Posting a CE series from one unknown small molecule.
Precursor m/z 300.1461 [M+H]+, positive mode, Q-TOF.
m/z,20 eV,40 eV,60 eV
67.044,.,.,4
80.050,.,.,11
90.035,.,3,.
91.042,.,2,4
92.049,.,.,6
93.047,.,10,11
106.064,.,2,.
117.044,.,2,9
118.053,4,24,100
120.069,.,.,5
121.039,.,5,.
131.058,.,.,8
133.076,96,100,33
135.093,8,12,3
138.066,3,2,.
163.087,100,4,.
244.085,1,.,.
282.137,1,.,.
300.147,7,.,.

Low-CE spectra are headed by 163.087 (C9H11N2O+); high-CE spectra are headed by 118.053 (C7H6N2+).
1. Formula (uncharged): C15H17N5O2
2. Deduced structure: Cc1cnc(C(=O)NC2(c3ncccn3)CCOCC2)cn1
